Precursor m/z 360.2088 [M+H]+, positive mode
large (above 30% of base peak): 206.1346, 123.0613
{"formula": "C20H26FN3O2", "fragments": "206.1346 C13H17FN+; 123.0613 C8H8F+", "smiles": "Cc1ccc(F)c(CN2CCCCC2c2nnc(C3CCOCC3)o2)c1", "instrument": "Bruker timsTOF Pro 2", "collision_energy": "40 eV", "ccs": "190.9"}
